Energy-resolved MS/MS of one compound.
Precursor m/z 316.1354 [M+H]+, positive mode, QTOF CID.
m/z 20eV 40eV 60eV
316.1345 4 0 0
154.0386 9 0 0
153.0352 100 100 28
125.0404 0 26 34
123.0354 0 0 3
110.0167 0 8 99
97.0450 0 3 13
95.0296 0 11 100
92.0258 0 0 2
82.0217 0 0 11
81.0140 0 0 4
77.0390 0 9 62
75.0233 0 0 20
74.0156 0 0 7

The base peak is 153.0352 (C8H6FO2+) when the collision energy is low and 95.0296 (C6H4F+) when it is high.
Fragment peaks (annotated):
153.0352 C8H6FO2+, 125.0404 C7H6FO+, 110.0167 C6H3FO+, 97.0450 C6H6F+, 95.0296 C6H4F+, 82.0217 C5H3F+, 77.0390 C6H5+, 75.0233 C6H3+
Proposed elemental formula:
C18H18FNO3
2D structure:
COc1cccc(C2(NC(=O)c3cccc(OC)c3F)CC2)c1
